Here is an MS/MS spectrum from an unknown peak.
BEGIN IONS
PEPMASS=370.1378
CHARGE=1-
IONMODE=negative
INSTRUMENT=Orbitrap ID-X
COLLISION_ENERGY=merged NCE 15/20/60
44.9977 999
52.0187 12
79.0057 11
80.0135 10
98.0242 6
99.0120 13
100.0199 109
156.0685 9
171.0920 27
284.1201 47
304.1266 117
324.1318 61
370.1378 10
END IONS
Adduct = [M+HCOO]-
Neutral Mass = 325.1402
Precursor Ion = C17H19F3N3O3-
Fragments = 324.1318 C16H17F3N3O-; 304.1266 C16H16F2N3O-; 100.0199 C4H3FNO-
Neutral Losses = CH2O2 (formic acid from the adduct) to 324.1318
Formula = C16H18F3N3O
Rdbe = 8
Groups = amide, benzene ring, pyrazole, trifluoromethyl
Smiles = Cn1nccc1-c1ccc(CCNC(=O)CCC(F)(F)F)cc1
